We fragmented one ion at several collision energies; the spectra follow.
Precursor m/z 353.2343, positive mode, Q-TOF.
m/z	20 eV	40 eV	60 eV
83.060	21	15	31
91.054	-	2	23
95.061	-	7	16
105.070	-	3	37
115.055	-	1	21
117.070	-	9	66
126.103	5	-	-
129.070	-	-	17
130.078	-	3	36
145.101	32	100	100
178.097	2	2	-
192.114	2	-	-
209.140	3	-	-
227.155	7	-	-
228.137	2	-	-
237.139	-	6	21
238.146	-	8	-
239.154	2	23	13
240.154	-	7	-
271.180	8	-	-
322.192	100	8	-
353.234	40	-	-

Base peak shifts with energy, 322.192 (C20H24N3O+) first, then 145.101 (C11H13+) at the top of the ramp.
Question: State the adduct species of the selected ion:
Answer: [M+H]+
Question: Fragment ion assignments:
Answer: 322.192 C20H24N3O+; 239.154 C16H19N2+; 237.139 C16H17N2+; 145.101 C11H13+; 130.078 C10H10+; 129.070 C10H9+; 117.070 C9H9+; 115.055 C9H7+
Question: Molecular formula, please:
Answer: C21H28N4O
Question: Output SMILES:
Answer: c1(CNC2CCC(=O)N(C)C2c2nccn2C)ccc2c(c1)CCCC2
